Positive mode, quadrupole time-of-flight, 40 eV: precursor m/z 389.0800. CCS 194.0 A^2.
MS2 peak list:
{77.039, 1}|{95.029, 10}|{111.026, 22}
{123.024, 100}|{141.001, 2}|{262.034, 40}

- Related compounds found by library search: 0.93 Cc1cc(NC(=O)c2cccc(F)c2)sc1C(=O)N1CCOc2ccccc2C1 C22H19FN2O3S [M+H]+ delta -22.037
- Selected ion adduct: [M+H]+
- What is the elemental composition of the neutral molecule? C19H17FN2O2S2
- Main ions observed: 262.034 C13H9FNO2S+, 123.024 C7H4FO+, 111.026 C6H7S+
- Which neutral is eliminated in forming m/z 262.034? C6H9NS
- Which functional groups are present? amide, benzene ring, thiophene, aryl fluoride
- Give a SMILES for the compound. Cc1cc(NC(=O)c2cccc(F)c2)sc1C(=O)NCCc1cccs1
- What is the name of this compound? 5-(3-fluorobenzamido)-3-methyl-N-[2-(thiophen-2-yl)ethyl]thiophene-2-carboxamide
